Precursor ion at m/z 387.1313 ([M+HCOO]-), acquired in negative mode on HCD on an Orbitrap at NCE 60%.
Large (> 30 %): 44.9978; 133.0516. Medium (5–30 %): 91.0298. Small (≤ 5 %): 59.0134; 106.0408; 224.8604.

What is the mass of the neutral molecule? 342.1328
Best-fit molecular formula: C17H18N4O4
Major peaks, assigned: 133.0516 C6H5N4-
Compound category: Pyrrolopyrimidine nucleosides and nucleotides
Detected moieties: alcohol, benzene ring, pyrimidine
Enter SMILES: Nc1ncnc2c1ccn2C1OC(C(O)c2ccccc2)C(O)C1O
